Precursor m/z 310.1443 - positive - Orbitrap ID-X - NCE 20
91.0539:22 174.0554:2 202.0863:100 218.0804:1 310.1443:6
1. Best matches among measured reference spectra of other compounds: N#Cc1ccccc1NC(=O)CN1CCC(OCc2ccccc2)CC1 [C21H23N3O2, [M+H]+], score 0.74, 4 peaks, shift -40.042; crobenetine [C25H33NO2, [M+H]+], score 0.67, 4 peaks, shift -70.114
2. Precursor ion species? [M+H]+
3. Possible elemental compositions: C12H25ClN3O2P (-0.9 ppm), C19H19NO3 (+1.7 ppm), C11H23N3O5S (+3.8 ppm); 15 CHNOPSFCl formulas within 5 ppm
4. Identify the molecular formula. C19H19NO3
5. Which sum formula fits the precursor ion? C19H20NO3+
6. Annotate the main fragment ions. 202.0863 C12H12NO2+; 91.0539 C7H7+
7. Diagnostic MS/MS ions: 91.0539 = benzyl/tropylium
8. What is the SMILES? O=c1c(CCCOCc2ccccc2)c(O)[nH]c2ccccc12
